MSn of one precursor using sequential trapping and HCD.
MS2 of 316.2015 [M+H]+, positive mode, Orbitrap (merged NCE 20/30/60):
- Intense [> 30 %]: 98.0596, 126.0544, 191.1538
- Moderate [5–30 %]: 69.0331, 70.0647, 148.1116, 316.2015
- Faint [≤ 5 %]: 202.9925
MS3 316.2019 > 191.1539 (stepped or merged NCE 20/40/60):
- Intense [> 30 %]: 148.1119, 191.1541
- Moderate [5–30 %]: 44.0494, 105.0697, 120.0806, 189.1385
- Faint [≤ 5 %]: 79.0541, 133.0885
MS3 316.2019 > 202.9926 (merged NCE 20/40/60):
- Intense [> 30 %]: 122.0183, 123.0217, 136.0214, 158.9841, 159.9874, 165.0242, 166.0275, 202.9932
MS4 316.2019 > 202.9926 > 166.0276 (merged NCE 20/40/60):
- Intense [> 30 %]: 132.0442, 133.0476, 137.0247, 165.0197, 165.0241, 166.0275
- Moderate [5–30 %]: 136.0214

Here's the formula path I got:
C18H26N3O2+ -(C6H7NO2)-> C12H19N2+
Question: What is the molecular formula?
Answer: C18H25N3O2
Question: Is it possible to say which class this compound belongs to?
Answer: Diazinanes / Piperazines
Question: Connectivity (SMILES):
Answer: Cc1cccc(C)c1N1CCN(C(=O)CN2CCCC2=O)CC1
